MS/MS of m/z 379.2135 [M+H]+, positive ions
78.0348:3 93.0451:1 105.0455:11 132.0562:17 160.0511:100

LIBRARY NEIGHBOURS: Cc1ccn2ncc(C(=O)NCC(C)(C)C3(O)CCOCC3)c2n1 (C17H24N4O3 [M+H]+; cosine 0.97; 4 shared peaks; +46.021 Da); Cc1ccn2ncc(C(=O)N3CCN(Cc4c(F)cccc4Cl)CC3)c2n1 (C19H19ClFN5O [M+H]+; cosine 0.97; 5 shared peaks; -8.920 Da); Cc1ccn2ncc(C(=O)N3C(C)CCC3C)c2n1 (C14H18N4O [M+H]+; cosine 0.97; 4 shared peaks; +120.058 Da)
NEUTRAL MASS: 378.2056
FORMULA: C22H26N4O2
FRAGMENTS: 160.0511 C8H6N3O+; 132.0562 C7H6N3+
SMILES: Cc1ccc(CCN(CC2CCCO2)C(=O)c2cnn3ccc(C)nc23)cc1
NAME: 5-methyl-N-[2-(4-methylphenyl)ethyl]-N-[(oxolan-2-yl)methyl]pyrazolo[1,5-a]pyrimidine-3-carboxamide
INSTRUMENT: Bruker timsTOF Pro 2
COLLISION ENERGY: 60 eV
CCS: 191.0
